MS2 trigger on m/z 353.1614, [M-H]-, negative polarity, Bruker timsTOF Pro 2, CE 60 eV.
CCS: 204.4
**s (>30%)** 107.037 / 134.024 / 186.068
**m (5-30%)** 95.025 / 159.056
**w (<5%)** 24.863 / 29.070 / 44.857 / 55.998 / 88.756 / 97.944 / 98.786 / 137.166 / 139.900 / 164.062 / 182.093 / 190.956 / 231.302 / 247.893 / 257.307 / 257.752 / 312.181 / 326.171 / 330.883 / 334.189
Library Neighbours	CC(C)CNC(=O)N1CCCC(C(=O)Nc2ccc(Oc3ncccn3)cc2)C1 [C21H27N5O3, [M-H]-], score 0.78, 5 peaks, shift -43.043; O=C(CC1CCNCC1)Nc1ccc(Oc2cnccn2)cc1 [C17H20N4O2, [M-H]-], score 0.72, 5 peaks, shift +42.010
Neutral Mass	354.1692
Formula	C19H22N4O3
Precursor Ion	C19H21N4O3-
Fragments	186.068 C10H8N3O-, 159.056 C9H7N2O-, 134.024 C7H4NO2-, 95.025 C4H3N2O-
Smiles	CC(=O)NC(C(=O)Nc1ccc(Oc2cnccn2)cc1)C1CCCC1
Name	2-cyclopentyl-2-acetamido-N-[4-(pyrazin-2-yloxy)phenyl]acetamide
